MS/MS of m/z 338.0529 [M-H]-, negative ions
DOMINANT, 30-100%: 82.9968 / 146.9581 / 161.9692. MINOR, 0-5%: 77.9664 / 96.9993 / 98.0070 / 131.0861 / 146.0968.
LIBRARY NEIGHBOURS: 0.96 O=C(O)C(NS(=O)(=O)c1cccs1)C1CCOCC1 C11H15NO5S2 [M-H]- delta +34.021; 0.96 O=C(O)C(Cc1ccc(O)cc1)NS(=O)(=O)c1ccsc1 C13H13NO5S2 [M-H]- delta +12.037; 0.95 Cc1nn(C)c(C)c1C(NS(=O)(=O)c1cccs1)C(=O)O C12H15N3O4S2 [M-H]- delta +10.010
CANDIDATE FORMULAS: C15H9N5O5 (-0.6 ppm), C15H17NO4S2 (+0.8 ppm), C14H14ClN3O5 (-6.0 ppm), C20H12ClF2N (-7.2 ppm); 94 CHNOPSFCl formulas within 10 ppm
FORMULA: C15H17NO4S2
PRECURSOR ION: C15H16NO4S2-
FRAGMENTS: 161.9692 C4H4NO2S2-, 146.9581 C4H3O2S2-, 82.9968 C4H3S-
SMILES: c1cscc1S(=O)(=O)NC(Cc1cc(C)cc(C)c1)C(=O)O
INSTRUMENT: Bruker timsTOF Pro 2
COLLISION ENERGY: 40 eV
CCS: 179.2
